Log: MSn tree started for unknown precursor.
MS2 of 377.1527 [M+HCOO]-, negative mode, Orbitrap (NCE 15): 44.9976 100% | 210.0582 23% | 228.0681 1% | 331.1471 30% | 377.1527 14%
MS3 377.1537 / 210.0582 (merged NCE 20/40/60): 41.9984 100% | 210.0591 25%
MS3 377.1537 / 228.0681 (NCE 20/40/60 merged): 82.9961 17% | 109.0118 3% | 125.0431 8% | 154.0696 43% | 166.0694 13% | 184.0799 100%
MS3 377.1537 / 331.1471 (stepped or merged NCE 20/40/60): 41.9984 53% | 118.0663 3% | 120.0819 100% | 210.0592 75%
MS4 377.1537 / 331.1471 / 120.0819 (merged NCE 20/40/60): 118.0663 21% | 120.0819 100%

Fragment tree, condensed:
C19H25N2O4S-, minus C9H13NO2 gives C10H12NO2S-
C19H25N2O4S-, minus CH2O2 gives C18H23N2O2S-, minus C10H13NO2S gives C8H10N-
- Molecular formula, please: C18H24N2O2S
- Structural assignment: Cc1ccc(NC(=O)NCCC(CCO)c2cccs2)cc1C
